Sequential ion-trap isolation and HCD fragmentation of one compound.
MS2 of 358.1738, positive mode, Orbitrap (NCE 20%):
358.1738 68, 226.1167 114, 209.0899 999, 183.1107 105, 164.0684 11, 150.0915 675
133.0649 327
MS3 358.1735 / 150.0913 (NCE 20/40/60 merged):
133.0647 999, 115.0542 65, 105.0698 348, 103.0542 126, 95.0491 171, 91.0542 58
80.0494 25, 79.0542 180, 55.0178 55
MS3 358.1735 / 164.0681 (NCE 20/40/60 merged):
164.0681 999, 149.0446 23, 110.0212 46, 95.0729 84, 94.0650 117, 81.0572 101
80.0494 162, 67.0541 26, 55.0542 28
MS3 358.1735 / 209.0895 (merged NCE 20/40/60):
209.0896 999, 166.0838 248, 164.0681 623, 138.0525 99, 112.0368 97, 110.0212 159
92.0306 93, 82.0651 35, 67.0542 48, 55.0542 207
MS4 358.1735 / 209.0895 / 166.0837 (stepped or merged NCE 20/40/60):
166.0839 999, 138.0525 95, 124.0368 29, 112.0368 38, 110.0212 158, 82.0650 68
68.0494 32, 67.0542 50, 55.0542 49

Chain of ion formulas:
C17H23F3N3O2+, minus C8H11F3N2O gives C9H12NO+
C17H23F3N3O2+, minus C10H14N2O2 gives C7H9F3N+
C17H23F3N3O2+, minus C9H11NO gives C8H12F3N2O+, minus CHNO gives C7H11F3N+
adduct	[M+H]+
formula	C17H22F3N3O2
smiles	O=C(NCC1CCN(CC(F)(F)F)C1)NC1c2ccccc2CC1O
